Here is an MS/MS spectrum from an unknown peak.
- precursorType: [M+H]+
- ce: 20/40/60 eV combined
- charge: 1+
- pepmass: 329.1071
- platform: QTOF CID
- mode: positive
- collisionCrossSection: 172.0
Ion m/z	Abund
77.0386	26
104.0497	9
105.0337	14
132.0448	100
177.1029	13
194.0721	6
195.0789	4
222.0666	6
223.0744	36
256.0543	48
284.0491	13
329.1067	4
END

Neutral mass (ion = [M+H]+): 329.1071 - 1.0073 = 328.0998 Da.
Note: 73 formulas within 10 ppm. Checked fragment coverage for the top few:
C16H16N4O2S +1.3 ppm, 100%
C11H17ClN8S +3.9 ppm, 96%
C9H13FN10OS +6.0 ppm, 100%
Tied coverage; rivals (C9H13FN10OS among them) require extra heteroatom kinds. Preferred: C16H16N4O2S, +1.3 ppm, RDBE 11.
Explaining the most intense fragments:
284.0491 C14H10N3O2S+, loss of dimethylamine or ethylamine (C2H7N)
256.0543 C13H10N3OS+, loss of C3H7NO
177.1029 C10H13N2O+, loss of C6H4N2OS
132.0448 C8H6NO+, loss of C8H11N3OS
105.0337 C7H5O+, loss of C9H12N4OS; benzoyl
104.0497 C7H6N+, loss of C9H11N3O2S
77.0386 C6H5+, loss of C10H12N4O2S; phenyl
Taken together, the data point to CN(C)C(=O)c1ccccc1NCc1nc(-c2cccs2)no1 (C16H16N4O2S).
